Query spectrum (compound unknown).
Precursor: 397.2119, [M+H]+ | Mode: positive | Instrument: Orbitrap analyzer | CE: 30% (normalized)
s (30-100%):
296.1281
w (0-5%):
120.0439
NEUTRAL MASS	396.2049
PRECURSOR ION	C23H29N2O4+
FRAGMENTS	296.1281 C18H18NO3+
FORMULA	C23H28N2O4
RDBE	11
GROUPS	amide; benzene ring
SMILES	CC(C)c1ccccc1OCC(=O)Nc1ccc(C(=O)NCC2CCCO2)cc1
